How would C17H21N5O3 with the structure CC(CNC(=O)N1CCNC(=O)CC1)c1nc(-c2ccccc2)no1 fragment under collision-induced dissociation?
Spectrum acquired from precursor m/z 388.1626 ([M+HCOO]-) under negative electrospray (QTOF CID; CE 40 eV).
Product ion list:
strong (>30%): 113.072 173.072 158.049
medium (5-30%): 156.078 168.078
weak (<5%): 104.051
